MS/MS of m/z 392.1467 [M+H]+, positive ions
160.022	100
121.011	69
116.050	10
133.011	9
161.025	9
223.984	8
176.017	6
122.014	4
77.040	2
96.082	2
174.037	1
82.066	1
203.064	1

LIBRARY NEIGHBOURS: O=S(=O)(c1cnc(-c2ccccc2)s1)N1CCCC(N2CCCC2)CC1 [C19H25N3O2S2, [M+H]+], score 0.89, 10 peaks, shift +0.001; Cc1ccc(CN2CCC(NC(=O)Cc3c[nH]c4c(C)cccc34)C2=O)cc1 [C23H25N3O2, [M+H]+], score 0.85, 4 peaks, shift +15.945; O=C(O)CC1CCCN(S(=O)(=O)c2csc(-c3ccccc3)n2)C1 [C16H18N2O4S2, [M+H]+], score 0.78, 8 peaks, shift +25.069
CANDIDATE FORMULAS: C19H25N3O2S2 (+1.5 ppm), C13H27F2N3O4S2 (-4.3 ppm), C11H26FN5O5S2 (+8.9 ppm); 121 CHNOPSFCl formulas within 10 ppm
FORMULA: C19H25N3O2S2
PRECURSOR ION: C19H26N3O2S2+
GROUPS: tertiary amine; sulfonamide; benzene ring; pyrrolidine; thiazole
SMILES: O=S(=O)(c1csc(-c2ccccc2)n1)N1CCCC(N2CCCC2)CC1
INSTRUMENT: Bruker timsTOF Pro 2
COLLISION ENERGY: 60 eV
CCS: 192.3
